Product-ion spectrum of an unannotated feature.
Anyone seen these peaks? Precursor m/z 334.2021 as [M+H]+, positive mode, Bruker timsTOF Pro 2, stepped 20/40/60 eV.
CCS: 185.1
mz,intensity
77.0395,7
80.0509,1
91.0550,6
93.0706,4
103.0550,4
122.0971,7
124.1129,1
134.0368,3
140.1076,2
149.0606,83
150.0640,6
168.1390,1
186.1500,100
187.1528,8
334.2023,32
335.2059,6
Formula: C19H27NO4
Groups: amide, phenol, alcohol, benzene ring, piperidine
Smiles: CCOC1CC(O)C12CCN(C(=O)c1ccc(CC)cc1O)CC2
